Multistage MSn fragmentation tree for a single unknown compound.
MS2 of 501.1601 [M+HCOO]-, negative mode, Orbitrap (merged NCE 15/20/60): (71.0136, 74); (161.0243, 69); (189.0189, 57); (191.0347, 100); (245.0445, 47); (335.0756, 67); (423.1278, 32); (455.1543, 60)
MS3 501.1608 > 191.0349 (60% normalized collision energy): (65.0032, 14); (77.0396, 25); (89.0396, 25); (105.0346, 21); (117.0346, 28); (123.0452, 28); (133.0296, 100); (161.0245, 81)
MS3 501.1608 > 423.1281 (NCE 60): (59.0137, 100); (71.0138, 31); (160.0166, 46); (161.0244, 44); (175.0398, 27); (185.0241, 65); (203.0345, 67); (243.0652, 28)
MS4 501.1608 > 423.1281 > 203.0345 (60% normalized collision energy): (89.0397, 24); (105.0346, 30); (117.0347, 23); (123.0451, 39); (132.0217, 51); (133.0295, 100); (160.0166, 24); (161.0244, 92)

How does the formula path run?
C22H29O13- -(C2H6O3)-> C20H23O10- -(C9H16O6)-> C11H7O4-
formula: C21H28O11
class: Fatty acyl glycosides
smiles: COc1cc2oc(=O)ccc2cc1C(OC1OC(CO)C(O)C(O)C1O)C(O)C(C)(C)O
